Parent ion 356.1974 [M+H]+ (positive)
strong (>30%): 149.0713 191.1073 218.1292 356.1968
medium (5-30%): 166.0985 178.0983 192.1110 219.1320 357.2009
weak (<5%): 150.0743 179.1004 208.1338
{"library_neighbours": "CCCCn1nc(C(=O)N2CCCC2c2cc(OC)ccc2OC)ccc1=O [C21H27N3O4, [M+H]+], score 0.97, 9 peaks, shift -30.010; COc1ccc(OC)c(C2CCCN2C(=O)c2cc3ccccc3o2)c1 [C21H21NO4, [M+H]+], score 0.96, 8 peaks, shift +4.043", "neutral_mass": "355.1896", "candidate_formulas": "C20H25N3O3 (+1.5 ppm), C13H22FN9O2 (+5.8 ppm), C12H26FN5O6 (+9.6 ppm); 45 CHNOPSFCl formulas within 10 ppm", "formula": "C20H25N3O3", "precursor_ion": "C20H26N3O3+", "fragments": "218.1292 C12H16N3O+; 191.1073 C12H15O2+; 178.0983 C9H12N3O+; 166.0985 C8H12N3O+; 149.0713 C8H9N2O+", "smiles": "COc1ccc(OC)c(C2CCCN2C(=O)c2[nH]nc3c2CCCC3)c1", "instrument": "Bruker timsTOF Pro 2", "collision_energy": "20 eV", "ccs": "188.2"}
